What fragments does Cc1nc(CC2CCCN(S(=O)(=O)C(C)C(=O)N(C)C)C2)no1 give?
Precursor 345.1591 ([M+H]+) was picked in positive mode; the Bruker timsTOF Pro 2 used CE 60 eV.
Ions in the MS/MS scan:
72.0454/38.0;72.0815/100.0;80.0490/8.4;94.0663/10.9;95.0621/12.4;100.0759/27.9;106.0652/13.9;123.0918/29.5
CCS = 170.1
